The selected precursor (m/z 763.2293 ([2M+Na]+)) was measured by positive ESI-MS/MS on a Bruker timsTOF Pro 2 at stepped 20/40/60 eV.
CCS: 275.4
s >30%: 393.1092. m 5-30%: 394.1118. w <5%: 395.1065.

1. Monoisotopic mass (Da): 370.1197
2. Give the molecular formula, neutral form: C19H19ClN4O2
